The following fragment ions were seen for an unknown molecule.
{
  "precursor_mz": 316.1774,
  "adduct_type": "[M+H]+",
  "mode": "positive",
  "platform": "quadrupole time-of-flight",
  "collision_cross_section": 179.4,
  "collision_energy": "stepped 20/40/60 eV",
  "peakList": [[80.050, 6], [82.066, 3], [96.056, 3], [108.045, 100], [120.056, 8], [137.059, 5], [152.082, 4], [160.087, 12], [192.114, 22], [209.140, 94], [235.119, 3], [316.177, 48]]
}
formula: C16H21N5O2
smiles: n1cnccc1N1CC(OC)CC1CNC(=O)c1cc[nH]c1C
